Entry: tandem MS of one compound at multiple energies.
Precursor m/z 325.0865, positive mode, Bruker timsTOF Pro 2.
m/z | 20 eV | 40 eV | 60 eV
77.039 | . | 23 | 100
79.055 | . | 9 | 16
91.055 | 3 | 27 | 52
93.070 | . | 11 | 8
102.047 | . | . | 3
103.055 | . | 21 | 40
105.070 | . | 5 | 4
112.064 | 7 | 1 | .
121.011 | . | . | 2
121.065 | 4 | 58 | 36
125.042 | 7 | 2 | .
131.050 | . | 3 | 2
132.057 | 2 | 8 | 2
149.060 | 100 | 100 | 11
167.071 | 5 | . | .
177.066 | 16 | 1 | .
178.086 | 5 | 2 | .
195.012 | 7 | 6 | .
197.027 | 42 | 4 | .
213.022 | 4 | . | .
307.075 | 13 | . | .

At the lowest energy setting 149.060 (C9H9O2+) is the base peak; at the highest, 77.039 (C6H5+) is.
Ion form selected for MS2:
[M+H]+
Fragmentation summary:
307.075 C14H15N2O4S+; 197.027 C9H9O3S+; 149.060 C9H9O2+; 121.065 C8H9O+; 103.055 C8H7+; 93.070 C7H9+; 91.055 C7H7+; 77.039 C6H5+
Anyone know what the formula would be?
C14H16N2O5S
Which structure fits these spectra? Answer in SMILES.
O=S(=O)(Nc1cnoc1CC)c1cc(C(=O)O)cc(C)c1C
